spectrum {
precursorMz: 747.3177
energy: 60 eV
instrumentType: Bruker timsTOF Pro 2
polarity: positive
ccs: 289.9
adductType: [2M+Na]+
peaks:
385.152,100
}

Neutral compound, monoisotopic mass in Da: 362.1630. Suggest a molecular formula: C22H22N2O3. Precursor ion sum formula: C44H44N4NaO6+. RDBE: 13.
